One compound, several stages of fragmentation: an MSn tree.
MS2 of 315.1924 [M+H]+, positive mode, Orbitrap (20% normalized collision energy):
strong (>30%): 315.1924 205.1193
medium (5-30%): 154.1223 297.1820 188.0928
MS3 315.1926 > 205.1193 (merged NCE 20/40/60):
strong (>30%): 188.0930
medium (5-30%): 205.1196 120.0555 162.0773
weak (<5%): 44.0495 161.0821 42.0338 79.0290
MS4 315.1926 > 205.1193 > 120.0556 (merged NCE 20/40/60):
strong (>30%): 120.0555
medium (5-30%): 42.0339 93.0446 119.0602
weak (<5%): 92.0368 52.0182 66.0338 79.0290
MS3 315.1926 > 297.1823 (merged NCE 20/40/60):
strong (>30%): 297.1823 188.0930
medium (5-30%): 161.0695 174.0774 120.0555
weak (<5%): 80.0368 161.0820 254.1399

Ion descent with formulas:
C16H23N6O+ -(C7H10O)-> C9H13N6+ -(C3H7N3)-> C6H6N3+
C16H23N6O+ -(H2O)-> C16H21N6+
1. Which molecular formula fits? C16H22N6O
2. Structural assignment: O=C(NCCNc1ccc(-n2cccn2)nn1)C1CCCCC1
